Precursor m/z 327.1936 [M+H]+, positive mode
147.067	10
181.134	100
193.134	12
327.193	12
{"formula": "C17H22N6O", "fragments": "193.134 C11H17N2O+, 181.134 C10H17N2O+, 147.067 C7H7N4+", "rdbe": "10", "smiles": "CCn1nccc1C1OCCCC1CNc1nc(C)cc(C#N)n1", "instrument": "Bruker timsTOF Pro 2", "collision_energy": "20 eV", "ccs": "172.4"}
